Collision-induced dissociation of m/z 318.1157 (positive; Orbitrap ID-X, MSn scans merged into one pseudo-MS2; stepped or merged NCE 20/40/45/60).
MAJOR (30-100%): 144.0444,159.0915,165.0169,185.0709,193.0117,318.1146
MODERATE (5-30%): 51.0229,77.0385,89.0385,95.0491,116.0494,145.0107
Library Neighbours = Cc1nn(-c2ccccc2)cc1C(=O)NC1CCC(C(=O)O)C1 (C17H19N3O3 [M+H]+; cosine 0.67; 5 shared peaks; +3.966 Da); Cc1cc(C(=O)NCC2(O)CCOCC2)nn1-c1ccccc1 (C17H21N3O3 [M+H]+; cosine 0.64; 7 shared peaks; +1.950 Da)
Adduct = [M+H]+
Formula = C15H13F2N5O
Fragments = 185.0709 C11H9N2O+, 159.0915 C10H11N2+, 77.0385 C6H5+
Diagnostic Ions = 77.0385 = phenyl
Smiles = Cc1nn(-c2ccccc2)cc1C(=O)Nc1cnn(C(F)F)c1
